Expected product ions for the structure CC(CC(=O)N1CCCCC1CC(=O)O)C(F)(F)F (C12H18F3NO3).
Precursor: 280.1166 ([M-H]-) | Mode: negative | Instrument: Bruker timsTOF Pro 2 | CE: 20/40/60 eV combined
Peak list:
91.0372,0.10
93.0226,0.05
113.0289,0.02
142.0873,1.00
176.1083,0.09
196.1144,0.08
216.1205,0.17
280.1168,0.14
Collision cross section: 162.7
